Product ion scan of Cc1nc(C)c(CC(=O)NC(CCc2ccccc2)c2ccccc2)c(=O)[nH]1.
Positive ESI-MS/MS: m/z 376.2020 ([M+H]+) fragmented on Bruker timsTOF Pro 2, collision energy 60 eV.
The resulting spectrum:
{"peakList": [[91.0554, 100.0, "C7H7+"], [96.0455, 86.2], [115.0554, 19.0, "C9H7+"], [117.0708, 59.3, "C9H9+"], [137.0716, 53.7, "C7H9N2O+"], [165.0663, 11.3, "C8H9N2O2+"]]}
CCS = 192.7
